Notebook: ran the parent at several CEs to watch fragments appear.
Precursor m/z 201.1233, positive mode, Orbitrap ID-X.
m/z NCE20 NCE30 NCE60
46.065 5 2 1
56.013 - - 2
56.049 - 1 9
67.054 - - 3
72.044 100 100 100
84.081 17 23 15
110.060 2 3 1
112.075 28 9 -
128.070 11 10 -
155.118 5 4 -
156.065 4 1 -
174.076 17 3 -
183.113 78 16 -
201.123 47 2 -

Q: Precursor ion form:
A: [M+H]+
Q: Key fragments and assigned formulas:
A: 183.113 C9H15N2O2+; 128.070 C6H10NO2+; 112.075 C6H10NO+; 84.081 C5H10N+; 72.044 C3H6NO+
Q: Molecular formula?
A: C9H16N2O3
Q: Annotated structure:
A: CN(C)C(=O)N1CCCC(C(=O)O)C1
